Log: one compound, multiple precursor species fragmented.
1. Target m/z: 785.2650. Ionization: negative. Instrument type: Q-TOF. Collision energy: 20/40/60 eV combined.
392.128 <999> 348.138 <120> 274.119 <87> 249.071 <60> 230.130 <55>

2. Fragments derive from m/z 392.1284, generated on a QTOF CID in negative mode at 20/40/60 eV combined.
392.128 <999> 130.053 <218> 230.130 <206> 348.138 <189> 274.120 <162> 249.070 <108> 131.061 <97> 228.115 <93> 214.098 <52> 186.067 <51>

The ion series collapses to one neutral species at 393.1361 from 785.2650 as [2M-H]-, 393.1357 from 392.1284 as [M-H]-.
Question: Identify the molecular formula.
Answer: C18H23N3O5S
Question: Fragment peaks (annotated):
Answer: from the [M-H]- precursor, 348.138 C17H22N3O3S-, 274.120 C14H16N3O3-, 249.070 C12H13N2O2S-, 230.130 C13H16N3O-, 130.053 C8H6N2-
Question: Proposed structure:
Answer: Cc1nc2cc(C(=O)NC(C(=O)O)C(C)C)ccc2n1C1CCS(=O)(=O)C1
